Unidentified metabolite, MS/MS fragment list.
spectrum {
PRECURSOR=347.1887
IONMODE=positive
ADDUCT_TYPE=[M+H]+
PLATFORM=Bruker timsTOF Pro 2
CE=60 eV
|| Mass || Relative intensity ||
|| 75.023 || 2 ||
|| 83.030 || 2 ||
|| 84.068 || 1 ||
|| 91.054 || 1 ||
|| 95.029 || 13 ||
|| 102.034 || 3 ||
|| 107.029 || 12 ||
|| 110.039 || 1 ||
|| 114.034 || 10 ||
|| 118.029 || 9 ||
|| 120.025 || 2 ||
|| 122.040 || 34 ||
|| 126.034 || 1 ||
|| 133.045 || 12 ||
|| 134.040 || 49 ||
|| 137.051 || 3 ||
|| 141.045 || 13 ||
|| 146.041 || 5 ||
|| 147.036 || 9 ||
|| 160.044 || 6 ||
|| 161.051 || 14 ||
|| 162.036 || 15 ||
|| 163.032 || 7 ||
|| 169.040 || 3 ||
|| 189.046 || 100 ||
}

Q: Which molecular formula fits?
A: C18H23FN4O2
Q: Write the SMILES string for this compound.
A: CCC(O)CN1CCN(C(=O)c2cnn(-c3ccccc3F)c2)CC1
